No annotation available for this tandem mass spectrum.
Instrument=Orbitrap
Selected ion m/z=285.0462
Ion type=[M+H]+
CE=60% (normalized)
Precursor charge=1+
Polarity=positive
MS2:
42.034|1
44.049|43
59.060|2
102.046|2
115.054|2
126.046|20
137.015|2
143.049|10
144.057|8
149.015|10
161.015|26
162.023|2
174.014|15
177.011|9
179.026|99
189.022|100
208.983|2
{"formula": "C12H13ClN2O2S", "smiles": "NCCNS(=O)(=O)c1cccc2c(Cl)cccc12"}
